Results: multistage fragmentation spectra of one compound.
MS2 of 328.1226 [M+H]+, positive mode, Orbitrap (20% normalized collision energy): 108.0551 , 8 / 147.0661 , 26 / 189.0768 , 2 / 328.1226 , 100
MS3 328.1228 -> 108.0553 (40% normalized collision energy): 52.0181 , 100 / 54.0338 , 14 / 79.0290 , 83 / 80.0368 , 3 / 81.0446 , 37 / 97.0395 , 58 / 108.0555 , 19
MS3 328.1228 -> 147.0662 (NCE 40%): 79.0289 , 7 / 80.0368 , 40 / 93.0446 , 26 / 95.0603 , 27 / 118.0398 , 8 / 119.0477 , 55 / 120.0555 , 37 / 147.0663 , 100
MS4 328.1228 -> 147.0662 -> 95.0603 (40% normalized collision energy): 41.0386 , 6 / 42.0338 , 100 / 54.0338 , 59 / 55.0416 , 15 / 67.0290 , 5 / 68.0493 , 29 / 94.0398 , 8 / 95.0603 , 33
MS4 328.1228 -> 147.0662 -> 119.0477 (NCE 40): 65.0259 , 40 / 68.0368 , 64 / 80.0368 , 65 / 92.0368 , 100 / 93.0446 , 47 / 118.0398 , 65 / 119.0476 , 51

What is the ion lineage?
C16H18N5OS+ -(C9H11NOS)-> C7H7N4+ -(C2N2)-> C5H7N2+
C16H18N5OS+ -(C9H11NOS)-> C7H7N4+ -(CH2N)-> C6H5N3+
1. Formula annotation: C16H17N5OS
2. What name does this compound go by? 3-({IMIDAZO[1,2-A]PYRAZIN-3-YL}AMINO)-N-[4-(METHYLSULFANYL)PHENYL]PROPANAMIDE
3. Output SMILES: CSc1ccc(NC(=O)CCNc2cnc3cnccn23)cc1
